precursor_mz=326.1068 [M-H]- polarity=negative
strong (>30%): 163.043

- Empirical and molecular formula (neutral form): C15H21NO5S
- Top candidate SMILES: O=C(O)C(NS(=O)(=O)CC1CCCCO1)c1cccc(C)c1
- Which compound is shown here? 2-(3-methylphenyl)-2-[(oxan-2-yl)methanesulfonamido]acetic acid
- Instrument: Orbitrap ID-X
- Collision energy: NCE 15%
